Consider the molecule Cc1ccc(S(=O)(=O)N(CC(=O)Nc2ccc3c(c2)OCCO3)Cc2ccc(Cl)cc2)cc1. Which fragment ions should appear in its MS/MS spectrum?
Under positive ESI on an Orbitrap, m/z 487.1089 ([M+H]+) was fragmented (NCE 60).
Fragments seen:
large [over 30%]: 125.0153 [C7H6Cl+]
medium [5 to 30%]: 91.0542 [C7H7+],109.0648 [C7H9O+],119.0604,155.0161 [C7H7O2S+],164.0707 [C9H10NO2+],286.0635 [C16H13ClNO2+]
small [up to 5%]: 89.0385 [C7H5+],151.0629,190.0498 [C10H8NO3+],230.0370,251.0944,276.0795
